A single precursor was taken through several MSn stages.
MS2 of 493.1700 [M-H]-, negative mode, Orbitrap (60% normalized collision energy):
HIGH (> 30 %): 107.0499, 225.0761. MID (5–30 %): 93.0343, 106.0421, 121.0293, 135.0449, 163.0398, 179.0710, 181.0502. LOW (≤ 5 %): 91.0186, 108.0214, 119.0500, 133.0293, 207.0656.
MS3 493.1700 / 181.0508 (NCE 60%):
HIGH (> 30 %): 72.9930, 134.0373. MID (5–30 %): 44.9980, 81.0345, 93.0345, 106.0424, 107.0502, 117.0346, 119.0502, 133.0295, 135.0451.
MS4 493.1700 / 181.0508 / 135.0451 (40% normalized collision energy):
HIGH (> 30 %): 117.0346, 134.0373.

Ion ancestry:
C24H29O11-, minus C15H20O7 gives C9H9O4-, minus CH2O2 gives C8H7O2-
Q: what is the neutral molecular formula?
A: C24H30O11
Q: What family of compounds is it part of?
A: Organooxygen compounds / Carbohydrates and carbohydrate conjugates
Q: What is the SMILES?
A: CC(O)C(O)(Cc1ccc(O)cc1)C(=O)OCc1ccc(OC2OC(CO)C(O)C(O)C2O)cc1
Q: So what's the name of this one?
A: challenge-204
